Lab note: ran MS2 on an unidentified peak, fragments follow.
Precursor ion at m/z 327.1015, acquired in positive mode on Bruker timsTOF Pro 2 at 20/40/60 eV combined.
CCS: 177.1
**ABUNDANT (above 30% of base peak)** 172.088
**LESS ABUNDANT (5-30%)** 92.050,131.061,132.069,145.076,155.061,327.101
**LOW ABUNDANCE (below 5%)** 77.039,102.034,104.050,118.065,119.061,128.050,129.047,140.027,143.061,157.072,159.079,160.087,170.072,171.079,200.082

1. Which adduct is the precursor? [M+H]+
2. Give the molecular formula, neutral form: C17H15ClN4O
3. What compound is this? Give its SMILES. O=C(CNc1ccccc1-n1cccn1)Nc1cccc(Cl)c1
